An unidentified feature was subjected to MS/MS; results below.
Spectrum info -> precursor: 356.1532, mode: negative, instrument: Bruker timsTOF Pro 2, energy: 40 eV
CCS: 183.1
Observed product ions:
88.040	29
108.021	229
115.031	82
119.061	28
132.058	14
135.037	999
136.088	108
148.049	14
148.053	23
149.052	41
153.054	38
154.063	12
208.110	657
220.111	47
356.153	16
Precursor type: [M-H]-. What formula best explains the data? C18H20FN5O2. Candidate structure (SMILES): COCC(=O)Nc1c[nH]nc1C1CCCN(c2cccc(F)c2C#N)C1.
